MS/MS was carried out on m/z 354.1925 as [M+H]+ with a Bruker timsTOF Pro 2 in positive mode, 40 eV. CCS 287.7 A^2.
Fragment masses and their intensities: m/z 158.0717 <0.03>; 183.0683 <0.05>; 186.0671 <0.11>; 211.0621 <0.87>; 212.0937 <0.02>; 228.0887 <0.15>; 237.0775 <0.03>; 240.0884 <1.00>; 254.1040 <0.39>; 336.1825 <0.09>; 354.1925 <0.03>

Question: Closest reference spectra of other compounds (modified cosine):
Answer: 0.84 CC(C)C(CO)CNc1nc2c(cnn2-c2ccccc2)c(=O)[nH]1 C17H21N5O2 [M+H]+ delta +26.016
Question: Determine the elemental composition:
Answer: C19H23N5O2
Question: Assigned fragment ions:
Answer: 336.1825 C19H22N5O+, 254.1040 C13H12N5O+, 240.0884 C12H10N5O+, 228.0887 C11H10N5O+, 211.0621 C11H7N4O+, 183.0683 C10H7N4+
Question: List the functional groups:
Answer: alcohol, benzene ring, pyrazole, pyrimidine
Question: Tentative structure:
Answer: n1(-c2ccccc2)ncc2c(=O)[nH]c(NCC(O)C3CCCCC3)nc21
